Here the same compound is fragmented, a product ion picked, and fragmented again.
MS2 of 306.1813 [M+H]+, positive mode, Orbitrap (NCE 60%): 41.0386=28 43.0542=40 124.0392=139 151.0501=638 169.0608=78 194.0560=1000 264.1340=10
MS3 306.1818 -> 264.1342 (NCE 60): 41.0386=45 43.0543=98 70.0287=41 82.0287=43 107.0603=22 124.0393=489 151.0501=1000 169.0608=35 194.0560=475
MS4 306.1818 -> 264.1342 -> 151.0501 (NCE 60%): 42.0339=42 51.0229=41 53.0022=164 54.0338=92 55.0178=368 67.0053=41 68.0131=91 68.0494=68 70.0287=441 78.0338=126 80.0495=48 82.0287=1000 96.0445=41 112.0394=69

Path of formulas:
C16H24N3O3+ -(C3H6)-> C13H18N3O3+
Empirical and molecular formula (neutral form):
C16H23N3O3
Molecular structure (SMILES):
CCCOc1ccnc2c1c(=O)n(CCC(C)C)c(=O)n2C
